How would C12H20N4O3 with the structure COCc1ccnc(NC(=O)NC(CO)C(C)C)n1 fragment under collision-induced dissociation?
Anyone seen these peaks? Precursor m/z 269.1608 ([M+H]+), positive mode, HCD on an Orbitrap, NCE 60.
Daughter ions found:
54.0336:3 67.0414:5[C4H5N+] 69.0696:2[C5H9+] 81.0444:100[C4H5N2+] 108.0553:35[C5H6N3+] 126.0659:7[C5H8N3O+] 134.0347:5[C6H4N3O+] 140.0816:8[C6H10N3O+]
